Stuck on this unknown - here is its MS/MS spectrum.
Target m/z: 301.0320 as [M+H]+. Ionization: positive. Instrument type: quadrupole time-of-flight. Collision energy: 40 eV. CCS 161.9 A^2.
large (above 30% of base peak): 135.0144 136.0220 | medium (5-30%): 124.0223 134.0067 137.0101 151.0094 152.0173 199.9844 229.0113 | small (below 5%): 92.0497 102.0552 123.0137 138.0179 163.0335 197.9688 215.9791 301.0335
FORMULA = C11H12N2O4S2
SMILES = O=S(=O)(c1cnc2ccsc2c1)N(C)C(C)C(=O)O
